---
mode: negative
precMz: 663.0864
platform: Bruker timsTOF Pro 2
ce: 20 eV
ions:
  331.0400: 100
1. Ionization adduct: [2M-H]-
2. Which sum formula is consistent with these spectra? C15H12N2O5S
3. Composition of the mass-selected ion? C30H23N4O10S2-
